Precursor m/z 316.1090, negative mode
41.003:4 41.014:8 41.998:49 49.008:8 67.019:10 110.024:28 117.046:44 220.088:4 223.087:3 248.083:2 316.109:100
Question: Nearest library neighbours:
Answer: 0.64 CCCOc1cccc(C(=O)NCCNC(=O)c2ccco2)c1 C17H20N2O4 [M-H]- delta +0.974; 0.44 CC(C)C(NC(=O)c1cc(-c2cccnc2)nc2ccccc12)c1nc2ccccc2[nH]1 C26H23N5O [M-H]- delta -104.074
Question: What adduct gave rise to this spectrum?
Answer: [M-H]-
Question: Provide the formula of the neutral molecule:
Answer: C19H15N3O2
Question: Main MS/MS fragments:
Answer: 220.088 C14H10N3-, 117.046 C7H5N2-, 110.024 C5H4NO2-, 67.019 C4H3O-, 49.008 C4H-, 41.998 CNO-
Question: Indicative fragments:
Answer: 41.998 = cyanate
Question: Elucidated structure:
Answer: O=C(NC(c1ccccc1)c1nc2ccccc2[nH]1)c1ccco1
Question: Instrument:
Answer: Orbitrap ID-X, MSn scans merged into one pseudo-MS2
Question: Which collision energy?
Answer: stepped or merged NCE 20/40/45/60
